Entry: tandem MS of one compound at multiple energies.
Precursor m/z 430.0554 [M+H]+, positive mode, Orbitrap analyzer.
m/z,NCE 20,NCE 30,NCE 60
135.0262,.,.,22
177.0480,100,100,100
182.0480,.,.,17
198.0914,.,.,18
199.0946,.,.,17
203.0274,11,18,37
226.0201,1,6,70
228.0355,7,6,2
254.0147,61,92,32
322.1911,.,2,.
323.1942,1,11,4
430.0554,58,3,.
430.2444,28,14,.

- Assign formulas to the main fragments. 254.0147 C10H9ClN3OS+, 226.0201 C9H9ClN3S+, 203.0274 C10H7N2OS+, 177.0480 C9H9N2S+
- Provide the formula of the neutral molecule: C19H16ClN5OS2
- Give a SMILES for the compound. C(C(=O)Nc1nc(-c2ccccc2)cs1)c1csc(-n2nc(C)c(Cl)c2C)n1
